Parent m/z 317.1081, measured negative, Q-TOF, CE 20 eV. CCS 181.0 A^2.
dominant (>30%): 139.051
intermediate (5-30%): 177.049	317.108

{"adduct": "[M-H]-", "formula": "C15H18N4O2S", "name": "N-cyclopropyl-2-({2,4,5-trimethylthieno[2,3-d]pyrimidin-6-yl}formamido)acetamide", "smiles": "Cc1nc(C)c2c(C)c(C(=O)NCC(=O)NC3CC3)sc2n1"}
